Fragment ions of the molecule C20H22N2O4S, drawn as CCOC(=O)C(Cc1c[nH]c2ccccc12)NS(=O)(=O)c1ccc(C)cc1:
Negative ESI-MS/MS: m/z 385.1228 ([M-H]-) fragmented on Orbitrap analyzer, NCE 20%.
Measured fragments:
faint [≤ 5 %]: 255.0551; 311.0839; 385.1205 [C20H21N2O4S-]
moderate [5–30 %]: 170.0268 [C7H8NO2S-]
intense [> 30 %]: 155.0159 [C7H7O2S-]
